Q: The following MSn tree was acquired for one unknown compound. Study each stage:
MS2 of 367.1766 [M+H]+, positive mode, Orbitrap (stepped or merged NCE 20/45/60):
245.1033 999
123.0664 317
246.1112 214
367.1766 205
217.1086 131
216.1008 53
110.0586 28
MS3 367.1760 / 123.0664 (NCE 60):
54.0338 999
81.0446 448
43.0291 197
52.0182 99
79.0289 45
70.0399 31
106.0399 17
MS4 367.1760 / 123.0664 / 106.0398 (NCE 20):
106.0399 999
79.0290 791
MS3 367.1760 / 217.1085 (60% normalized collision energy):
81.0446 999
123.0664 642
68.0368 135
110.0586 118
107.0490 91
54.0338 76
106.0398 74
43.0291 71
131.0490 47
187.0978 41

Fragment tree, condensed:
C20H23N4O3+, minus C15H16O3 gives C5H7N4+, minus H3N gives C5H4N3+
C20H23N4O3+, minus C9H10O2 gives C11H13N4O+
Question: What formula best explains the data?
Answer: C20H22N4O3
Question: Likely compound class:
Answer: Benzenoids > Phenol ethers > Anisoles
Question: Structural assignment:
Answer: COc1ccc(COc2ccc(Cc3cnc(N)nc3N)cc2OC)cc1
